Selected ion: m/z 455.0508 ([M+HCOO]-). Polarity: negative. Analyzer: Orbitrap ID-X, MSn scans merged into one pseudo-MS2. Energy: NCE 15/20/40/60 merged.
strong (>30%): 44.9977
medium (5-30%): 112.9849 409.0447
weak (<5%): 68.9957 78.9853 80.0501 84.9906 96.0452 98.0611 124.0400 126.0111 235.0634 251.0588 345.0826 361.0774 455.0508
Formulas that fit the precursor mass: C18H19ClN2O3S2 (+0.1 ppm), C16H19Cl2F2N2O2P (-0.8 ppm), C9H12F6N8S2 (-1.1 ppm), C14H22Cl2F2O5S (-1.7 ppm), C21H12F2N2O3S (-2.6 ppm); 139 CHNOPSFCl formulas within 5 ppm. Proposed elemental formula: C18H19ClN2O3S2. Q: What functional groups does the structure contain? lactam, sulfone, tertiary amine, benzene ring, piperazine, thiophene, aryl chloride. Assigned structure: O=C1CN(CCc2cccs2)C2CS(=O)(=O)CC2N1c1ccc(Cl)cc1.
